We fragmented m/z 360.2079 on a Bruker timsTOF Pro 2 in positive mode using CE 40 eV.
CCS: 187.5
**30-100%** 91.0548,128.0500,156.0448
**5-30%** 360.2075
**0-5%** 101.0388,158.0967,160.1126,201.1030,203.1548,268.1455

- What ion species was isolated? [M+H]+
- Determine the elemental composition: C23H25N3O
- Which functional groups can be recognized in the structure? amide; tertiary amine; benzene ring; pyridine; pyrrolidine
- Output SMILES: c1cccc2c(C(=O)N(CC)C3CCN(Cc4ccccc4)C3)cncc12
